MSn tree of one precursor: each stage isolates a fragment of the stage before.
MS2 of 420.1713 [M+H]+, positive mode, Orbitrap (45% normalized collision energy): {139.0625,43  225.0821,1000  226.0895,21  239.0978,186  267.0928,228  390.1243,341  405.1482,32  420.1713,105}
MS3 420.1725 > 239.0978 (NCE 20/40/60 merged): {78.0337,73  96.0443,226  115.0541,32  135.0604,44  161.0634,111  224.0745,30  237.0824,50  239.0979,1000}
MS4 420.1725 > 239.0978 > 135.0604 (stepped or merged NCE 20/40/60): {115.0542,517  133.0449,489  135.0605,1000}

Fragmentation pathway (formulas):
C24H23FN3O3+ -(C9H11NO3)-> C15H12FN2+
Q: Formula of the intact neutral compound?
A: C24H22FN3O3
Q: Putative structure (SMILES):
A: COc1ccc(OC)c(NC(=O)CCc2c(-c3ccc(F)cc3)nc3ccccn23)c1
Q: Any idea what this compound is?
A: N-(2,5-dimethoxyphenyl)-3-[2-(4-fluorophenyl)imidazo[1,2-a]pyridin-3-yl]propanamide
